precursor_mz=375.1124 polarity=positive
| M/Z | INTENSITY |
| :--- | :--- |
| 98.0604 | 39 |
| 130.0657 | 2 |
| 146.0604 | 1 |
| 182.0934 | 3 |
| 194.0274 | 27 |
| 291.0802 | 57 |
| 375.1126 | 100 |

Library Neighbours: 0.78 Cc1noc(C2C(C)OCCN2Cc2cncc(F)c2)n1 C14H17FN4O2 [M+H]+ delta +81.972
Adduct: [M+H]+
Candidate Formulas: C17H18N4O4S (+0.7 ppm), C10H18N10O2S2 (-1.2 ppm), C21H10N8 (+6.1 ppm); 136 CHNOPSFCl formulas within 10 ppm
Formula: C17H18N4O4S
Precursor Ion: C17H19N4O4S+
Smiles: Cc1noc(C2C(C)OCCN2S(=O)(=O)c2cnc3ccccc3c2)n1
Name: 3-{[(2R,3S)-2-methyl-3-(3-methyl-1,2,4-oxadiazol-5-yl)morpholin-4-yl]sulfonyl}quinoline
Instrument: Bruker timsTOF Pro 2
Collision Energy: 20 eV
Ccs: 182.8
